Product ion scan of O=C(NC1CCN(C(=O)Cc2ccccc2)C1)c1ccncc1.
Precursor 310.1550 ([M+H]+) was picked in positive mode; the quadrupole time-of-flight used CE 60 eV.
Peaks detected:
strong (>30%): 78.0334 [C5H4N+] 91.0543 [C7H7+]
medium (5-30%): 70.0648 [C4H8N+] 80.0491 [C5H6N+] 94.0650 [C6H8N+] 106.0289 [C6H4NO+] 119.0604 [C7H7N2+] 123.0556 [C6H7N2O+]
weak (<5%): 65.0382 68.0489 [C4H6N+] 95.0603 [C5H7N2+] 105.0449 [C6H5N2+]
CCS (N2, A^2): 170.8
